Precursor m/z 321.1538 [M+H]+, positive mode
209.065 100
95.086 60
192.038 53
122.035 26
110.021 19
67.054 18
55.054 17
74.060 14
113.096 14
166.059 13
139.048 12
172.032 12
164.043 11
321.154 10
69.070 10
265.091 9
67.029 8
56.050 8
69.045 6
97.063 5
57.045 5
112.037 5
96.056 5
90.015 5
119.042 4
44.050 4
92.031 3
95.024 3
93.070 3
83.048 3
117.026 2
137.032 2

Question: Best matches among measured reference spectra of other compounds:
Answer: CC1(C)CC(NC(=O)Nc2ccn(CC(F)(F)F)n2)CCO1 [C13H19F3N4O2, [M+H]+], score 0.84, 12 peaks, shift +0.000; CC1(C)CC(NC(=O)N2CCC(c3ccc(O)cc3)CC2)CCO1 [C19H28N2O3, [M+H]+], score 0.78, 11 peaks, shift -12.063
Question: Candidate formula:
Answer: C13H19F3N4O2
Question: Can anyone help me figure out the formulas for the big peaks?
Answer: 209.065 C6H8F3N4O+; 192.038 C6H5F3N3O+; 95.086 C7H11+
Question: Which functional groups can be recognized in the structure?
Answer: urea, pyrazole, trifluoromethyl
Question: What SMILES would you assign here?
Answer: CC1(C)CC(NC(=O)Nc2cnn(CC(F)(F)F)c2)CCO1
Question: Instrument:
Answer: Orbitrap ID-X, MSn scans merged into one pseudo-MS2
Question: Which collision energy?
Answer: merged NCE 15/20/40/60
